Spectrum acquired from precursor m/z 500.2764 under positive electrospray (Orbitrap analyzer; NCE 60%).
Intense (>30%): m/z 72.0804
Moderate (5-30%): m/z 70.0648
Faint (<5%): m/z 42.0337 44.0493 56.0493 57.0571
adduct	[M+H]+
formula	C28H33N7O2
groups	amide; methoxy; tertiary amine; aniline nitrogen; benzene ring; indole; pyrimidine
name	osimertinib
smiles	C=CC(=O)Nc1cc(Nc2nccc(-c3cn(C)c4ccccc34)n2)c(OC)cc1N(C)CCN(C)C
